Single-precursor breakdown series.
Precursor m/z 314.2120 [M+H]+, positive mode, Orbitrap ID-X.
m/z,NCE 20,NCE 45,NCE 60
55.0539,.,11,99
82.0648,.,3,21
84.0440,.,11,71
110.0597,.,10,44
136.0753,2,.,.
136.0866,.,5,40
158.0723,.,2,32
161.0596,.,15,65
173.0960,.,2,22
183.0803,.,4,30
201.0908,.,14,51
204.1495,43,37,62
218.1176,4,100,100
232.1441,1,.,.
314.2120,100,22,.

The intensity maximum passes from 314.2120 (C20H28NO2+) at low energy to 218.1176 (C13H16NO2+) at high energy.
{"formula": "C20H27NO2", "smiles": "COc1ccc(C2CC(=O)C=C(NC3CCCCCC3)C2)cc1", "name": "3-(cycloheptylamino)-5-(4-methoxyphenyl)cyclohex-2-en-1-one"}
